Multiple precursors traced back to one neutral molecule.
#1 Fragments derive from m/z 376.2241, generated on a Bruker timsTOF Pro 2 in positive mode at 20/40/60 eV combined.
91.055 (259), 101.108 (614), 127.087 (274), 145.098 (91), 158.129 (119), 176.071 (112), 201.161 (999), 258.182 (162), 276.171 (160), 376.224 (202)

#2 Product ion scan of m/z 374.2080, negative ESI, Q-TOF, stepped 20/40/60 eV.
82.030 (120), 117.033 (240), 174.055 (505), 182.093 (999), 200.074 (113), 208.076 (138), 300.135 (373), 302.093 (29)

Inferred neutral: 375.2168 from 376.2241 as [M+H]+, 375.2153 from 374.2080 as [M-H]-
Deduce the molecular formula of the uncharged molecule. C20H29N3O4. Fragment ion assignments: from the [M+H]+ precursor, 258.182 C12H24N3O3+, 201.161 C10H21N2O2+, 127.087 C6H11N2O+, 101.108 C5H13N2+, 91.055 C7H7+. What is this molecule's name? 2-methylpropyl 4-[2-(2-phenylacetamido)acetyl]-1,4-diazepane-1-carboxylate. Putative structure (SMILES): c1ccccc1CC(=O)NCC(=O)N1CCCN(C(=O)OCC(C)C)CC1.
